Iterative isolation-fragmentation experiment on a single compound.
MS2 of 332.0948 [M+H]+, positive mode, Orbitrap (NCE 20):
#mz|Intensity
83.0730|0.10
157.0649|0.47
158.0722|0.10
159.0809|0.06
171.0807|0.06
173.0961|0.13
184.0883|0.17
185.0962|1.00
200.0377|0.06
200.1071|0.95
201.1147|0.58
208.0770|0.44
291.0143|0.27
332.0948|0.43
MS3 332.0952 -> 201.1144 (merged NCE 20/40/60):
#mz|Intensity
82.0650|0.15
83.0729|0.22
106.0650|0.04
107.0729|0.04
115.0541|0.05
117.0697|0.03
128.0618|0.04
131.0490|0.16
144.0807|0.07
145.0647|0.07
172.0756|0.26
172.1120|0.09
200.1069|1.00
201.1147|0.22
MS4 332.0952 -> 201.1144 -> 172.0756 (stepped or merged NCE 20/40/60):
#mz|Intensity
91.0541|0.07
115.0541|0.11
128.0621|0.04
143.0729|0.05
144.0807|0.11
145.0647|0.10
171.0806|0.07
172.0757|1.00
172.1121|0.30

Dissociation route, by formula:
C17H18NO4S+ -(C4H3O3S)-> C13H15NO+ -(C2H5)-> C11H10NO+
formula: C17H17NO4S
smiles: c1cccc2c1C=CC1(CCCN(S(=O)(=O)c3ccoc3)C1)O2
